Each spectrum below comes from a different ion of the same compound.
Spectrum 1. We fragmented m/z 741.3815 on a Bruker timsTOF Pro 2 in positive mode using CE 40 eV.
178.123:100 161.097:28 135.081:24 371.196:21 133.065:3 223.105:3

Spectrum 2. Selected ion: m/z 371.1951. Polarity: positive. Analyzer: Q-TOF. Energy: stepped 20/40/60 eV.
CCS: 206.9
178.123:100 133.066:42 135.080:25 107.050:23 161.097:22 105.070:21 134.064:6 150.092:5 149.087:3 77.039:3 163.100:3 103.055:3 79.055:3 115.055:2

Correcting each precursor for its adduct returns 370.1871 from 741.3815 as [2M+H]+, 370.1878 from 371.1951 as [M+H]+.
FORMULA: C19H25F3N2O2
FRAGMENTS: from the [M+H]+ precursor, 135.080 C9H11O+, 77.039 C6H5+
SMILES: CCOc1ccc(C2CC2NC(=O)NC2CCC(C(F)(F)F)CC2)cc1
